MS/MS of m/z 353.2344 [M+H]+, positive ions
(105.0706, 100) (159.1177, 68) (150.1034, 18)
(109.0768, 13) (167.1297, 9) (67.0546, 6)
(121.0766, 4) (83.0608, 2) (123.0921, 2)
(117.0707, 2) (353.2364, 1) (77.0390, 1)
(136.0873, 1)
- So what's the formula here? C21H28N4O
- Fragment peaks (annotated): 159.1177 C12H15+, 150.1034 C8H12N3+, 105.0706 C8H9+
- What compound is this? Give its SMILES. Cc1ccccc1C1(C(=O)N2CC(N)C(c3cn(C)cn3)C2)CCCC1
- MS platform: Bruker timsTOF Pro 2
- Energy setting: 40 eV
- CCS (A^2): 186.4
